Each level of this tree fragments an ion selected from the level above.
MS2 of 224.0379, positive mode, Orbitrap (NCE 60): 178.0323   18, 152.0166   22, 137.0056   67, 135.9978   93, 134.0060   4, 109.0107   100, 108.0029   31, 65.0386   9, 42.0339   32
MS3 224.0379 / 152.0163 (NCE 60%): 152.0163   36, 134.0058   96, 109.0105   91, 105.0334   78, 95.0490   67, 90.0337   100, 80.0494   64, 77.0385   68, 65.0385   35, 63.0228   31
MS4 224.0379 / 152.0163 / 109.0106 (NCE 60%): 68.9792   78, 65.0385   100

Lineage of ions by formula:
C10H10NO3S+, minus C3H4O2 gives C7H6NOS+, minus CHNO gives C6H5S+
ADDUCT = [M+H]+
FORMULA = C10H9NO3S
SMILES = c1cccc2c(=O)n(C(C)C(=O)O)sc12
